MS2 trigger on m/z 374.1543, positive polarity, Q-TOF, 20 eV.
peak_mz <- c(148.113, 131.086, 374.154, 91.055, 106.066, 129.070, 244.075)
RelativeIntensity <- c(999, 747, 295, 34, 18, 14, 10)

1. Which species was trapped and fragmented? [M+H]+
2. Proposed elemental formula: C19H23N3O3S
3. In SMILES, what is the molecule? NS(=O)(=O)c1ccc(CCNC(=O)NC(c2ccccc2)C2CC2)cc1
